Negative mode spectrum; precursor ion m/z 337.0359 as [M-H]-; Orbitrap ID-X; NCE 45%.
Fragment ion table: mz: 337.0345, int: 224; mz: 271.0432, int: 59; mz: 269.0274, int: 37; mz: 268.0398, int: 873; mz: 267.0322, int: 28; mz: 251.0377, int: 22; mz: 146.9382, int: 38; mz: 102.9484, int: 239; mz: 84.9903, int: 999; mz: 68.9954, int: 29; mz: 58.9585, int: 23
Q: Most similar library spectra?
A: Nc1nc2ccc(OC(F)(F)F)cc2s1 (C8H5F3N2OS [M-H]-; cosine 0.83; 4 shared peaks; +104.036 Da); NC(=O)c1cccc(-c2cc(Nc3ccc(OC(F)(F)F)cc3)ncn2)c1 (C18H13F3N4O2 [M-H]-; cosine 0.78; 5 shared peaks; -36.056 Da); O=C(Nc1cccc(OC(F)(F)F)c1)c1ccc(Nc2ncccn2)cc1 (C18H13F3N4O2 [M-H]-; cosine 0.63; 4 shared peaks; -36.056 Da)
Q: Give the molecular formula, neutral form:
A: C16H10ClF3N2O
Q: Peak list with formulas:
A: 271.0432 C15H9ClFN2-; 84.9903 CF3O-
Q: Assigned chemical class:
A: Quinolines and derivatives / Aminoquinolines and derivatives
Q: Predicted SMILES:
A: FC(F)(F)Oc1ccc(Nc2ccc3cccc(Cl)c3n2)cc1
